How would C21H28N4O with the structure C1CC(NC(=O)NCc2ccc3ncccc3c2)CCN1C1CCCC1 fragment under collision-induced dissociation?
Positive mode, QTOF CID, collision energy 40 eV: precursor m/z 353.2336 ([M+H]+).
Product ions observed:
abundant (30-100%): 152.144 [C10H18N+]
less abundant (5-30%): 84.081 [C5H10N+] 127.087 [C6H11N2O+] 142.066 [C10H8N+] 169.171 [C10H21N2+] 185.072 [C11H9N2O+] 195.150 [C11H19N2O+]
low abundance (0-5%): 150.128 [C10H16N+] 159.092 [C10H11N2+] 268.146 [C16H18N3O+] 353.234 [C21H29N4O+]
CCS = 187.8
